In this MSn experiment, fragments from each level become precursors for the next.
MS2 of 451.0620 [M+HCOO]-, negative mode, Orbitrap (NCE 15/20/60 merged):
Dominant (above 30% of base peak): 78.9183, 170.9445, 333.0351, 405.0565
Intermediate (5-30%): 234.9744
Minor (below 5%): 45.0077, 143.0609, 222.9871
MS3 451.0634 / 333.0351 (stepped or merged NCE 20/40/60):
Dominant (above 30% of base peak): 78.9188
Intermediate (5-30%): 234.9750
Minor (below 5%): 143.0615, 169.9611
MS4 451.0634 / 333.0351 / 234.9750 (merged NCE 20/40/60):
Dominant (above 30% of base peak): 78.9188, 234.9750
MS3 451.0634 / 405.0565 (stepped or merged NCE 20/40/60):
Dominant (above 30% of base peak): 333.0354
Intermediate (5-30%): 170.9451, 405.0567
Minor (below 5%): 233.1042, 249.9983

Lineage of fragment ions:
C18H20BrN4O5-, minus C4H6O4 gives C14H14BrN4O-
C18H20BrN4O5-, minus CH2O2 gives C17H18BrN4O3-
Question: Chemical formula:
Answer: C17H19BrN4O3
Question: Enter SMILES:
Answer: CC(Oc1ccc(Br)cc1)C(=O)Nc1cnn(CC(=O)NC2CC2)c1
